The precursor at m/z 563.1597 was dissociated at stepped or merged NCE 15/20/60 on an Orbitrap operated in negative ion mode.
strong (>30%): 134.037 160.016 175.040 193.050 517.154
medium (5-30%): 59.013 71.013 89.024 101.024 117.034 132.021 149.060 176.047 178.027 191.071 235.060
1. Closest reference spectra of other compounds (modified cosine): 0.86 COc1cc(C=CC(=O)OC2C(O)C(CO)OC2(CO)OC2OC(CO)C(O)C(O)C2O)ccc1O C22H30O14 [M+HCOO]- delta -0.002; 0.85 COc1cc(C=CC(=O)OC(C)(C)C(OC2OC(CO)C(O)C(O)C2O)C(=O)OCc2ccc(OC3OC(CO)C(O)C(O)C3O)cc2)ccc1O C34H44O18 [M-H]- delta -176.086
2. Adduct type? [M+HCOO]-
3. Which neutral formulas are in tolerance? C33H24F2N2S (-2.6 ppm), C27H23F5N2O3 (-2.7 ppm), C22H30O14 (-4.0 ppm); 256 CHNOPSFCl formulas within 5 ppm
4. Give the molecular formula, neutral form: C22H30O14
5. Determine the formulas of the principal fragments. 175.040 C10H7O3-, 160.016 C9H4O3-, 134.037 C8H6O2-
6. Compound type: Hydroxycinnamic acids and derivatives
7. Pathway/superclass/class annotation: Shikimates and Phenylpropanoids / Phenylpropanoids (C6-C3)
8. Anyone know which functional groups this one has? ester; phenol; alcohol; methoxy; glycoside; benzene ring
9. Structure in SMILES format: COc1cc(C=CC(=O)OCC2OC(OC3(CO)OC(CO)C(O)C3O)C(O)C(O)C2O)ccc1O
10. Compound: Arillatose B
11. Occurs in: Beta vulgaris
